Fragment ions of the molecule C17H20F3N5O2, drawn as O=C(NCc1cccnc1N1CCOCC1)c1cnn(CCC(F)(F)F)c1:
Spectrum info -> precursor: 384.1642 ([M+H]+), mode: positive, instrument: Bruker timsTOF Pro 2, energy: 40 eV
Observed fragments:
92.0498 9 C6H6N+
95.0243 4 C4H3N2O+
121.0765 44 C7H9N2+
133.0765 15 C8H9N2+
134.0840 11
147.0922 8 C9H11N2+
149.0714 31 C8H9N2O+
149.1078 26 C9H13N2+
159.0924 5
165.1027 54 C9H13N2O+
177.1027 100 C10H13N2O+
191.0433 58 C7H6F3N2O+
